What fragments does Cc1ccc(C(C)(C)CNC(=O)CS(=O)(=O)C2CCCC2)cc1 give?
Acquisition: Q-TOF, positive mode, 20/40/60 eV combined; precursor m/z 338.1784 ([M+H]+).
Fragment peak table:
72.081 / 3 C4H10N+, 77.038 / 5 C6H5+, 79.054 / 6 C6H7+, 91.055 / 3 C7H7+, 103.055 / 4, 105.070 / 100, 105.996 / 5 C2H4NO2S+, 114.092 / 4 C6H12NO+, 119.086 / 8 C9H11+, 124.007 / 11 C2H6NO3S+, 147.117 / 41 C11H15+, 190.123 / 3 C12H16NO+, 192.069 / 18 C7H14NO3S+, 206.154 / 3 C13H20NO+, 246.116 / 14 C11H20NO3S+, 338.179 / 13 C18H28NO3S+
Ion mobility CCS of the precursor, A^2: 182.3
